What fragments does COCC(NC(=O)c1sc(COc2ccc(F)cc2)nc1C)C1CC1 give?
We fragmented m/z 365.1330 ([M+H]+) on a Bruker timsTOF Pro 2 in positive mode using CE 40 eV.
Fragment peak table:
STRONG (over 30%): [112.0227 139.0094 140.0174 156.0363]
MEDIUM (5 to 30%): [70.0665 [C4H8N+] 82.0665 [C5H8N+] 111.0147 114.0379 114.0920 [C6H12NO+] 155.0281 209.0748 [C10H13N2OS+] 254.1093]
CCS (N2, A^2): 195.1
